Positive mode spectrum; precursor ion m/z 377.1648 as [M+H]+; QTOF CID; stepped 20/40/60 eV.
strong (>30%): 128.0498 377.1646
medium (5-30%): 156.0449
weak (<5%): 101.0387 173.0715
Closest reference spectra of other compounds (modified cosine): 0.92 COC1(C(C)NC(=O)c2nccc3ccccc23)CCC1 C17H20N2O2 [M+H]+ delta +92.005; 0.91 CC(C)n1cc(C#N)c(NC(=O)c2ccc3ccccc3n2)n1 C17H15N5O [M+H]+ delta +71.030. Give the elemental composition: C18H24N4O3S. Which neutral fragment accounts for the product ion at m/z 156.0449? C8H19N3O2S. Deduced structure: c12ccccc1ccc(C(=O)N1CCN(S(=O)(=O)N(CC)CC)CC1)n2.
